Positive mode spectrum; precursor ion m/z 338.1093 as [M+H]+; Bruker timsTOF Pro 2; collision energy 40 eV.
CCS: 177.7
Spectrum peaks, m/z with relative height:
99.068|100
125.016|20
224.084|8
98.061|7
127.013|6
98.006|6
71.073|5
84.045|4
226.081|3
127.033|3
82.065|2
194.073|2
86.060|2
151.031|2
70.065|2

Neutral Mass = 337.1016
Formula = C16H20ClN3OS
Groups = secondary amine; tertiary amine; benzene ring; morpholine; thiazole; aryl chloride
Smiles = CN1CCOC(C(NCc2cscn2)c2ccc(Cl)cc2)C1
Name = [(4-chlorophenyl)(4-methylmorpholin-2-yl)methyl][(1,3-thiazol-4-yl)methyl]amine
